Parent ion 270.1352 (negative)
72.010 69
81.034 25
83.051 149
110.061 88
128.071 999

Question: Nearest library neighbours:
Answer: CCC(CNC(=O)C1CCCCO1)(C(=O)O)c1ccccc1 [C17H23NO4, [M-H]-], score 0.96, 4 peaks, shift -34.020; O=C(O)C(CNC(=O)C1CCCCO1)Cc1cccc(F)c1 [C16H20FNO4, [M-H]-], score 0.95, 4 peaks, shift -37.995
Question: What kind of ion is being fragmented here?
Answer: [M-H]-
Question: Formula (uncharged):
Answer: C13H21NO5
Question: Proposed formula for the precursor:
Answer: C13H20NO5-
Question: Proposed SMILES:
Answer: O=C(NCC1(C(=O)O)CCOCC1)C1CCCCO1
Question: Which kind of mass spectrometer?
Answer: Bruker timsTOF Pro 2
Question: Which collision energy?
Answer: 60 eV
Question: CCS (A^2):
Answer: 166.1
